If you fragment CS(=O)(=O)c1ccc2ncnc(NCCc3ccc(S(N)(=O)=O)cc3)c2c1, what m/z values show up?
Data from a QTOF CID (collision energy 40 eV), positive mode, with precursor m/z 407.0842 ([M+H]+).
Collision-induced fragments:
mass=103.055, height=100 C8H7+; mass=119.050, height=29; mass=167.017, height=61 C8H7O2S+; mass=205.032, height=28; mass=220.055, height=22 C10H10N3OS+; mass=223.042, height=37; mass=224.049, height=30; mass=236.050, height=72 C10H10N3O2S+; mass=247.111, height=23; mass=326.097, height=65 C17H16N3O2S+; mass=342.092, height=79; mass=407.086, height=78 C17H19N4O4S2+
